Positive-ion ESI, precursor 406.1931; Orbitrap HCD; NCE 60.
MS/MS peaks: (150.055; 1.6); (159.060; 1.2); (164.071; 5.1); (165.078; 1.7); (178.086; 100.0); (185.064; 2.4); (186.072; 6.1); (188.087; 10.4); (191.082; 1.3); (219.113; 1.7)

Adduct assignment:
[M+H]+
What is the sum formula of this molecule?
C24H24FN3O2
Proposed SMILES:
Fc1ccc(-c2cncc(CN3CCN(c4cccc5c4OCCO5)CC3)c2)cc1
Assigned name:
Adoprazine
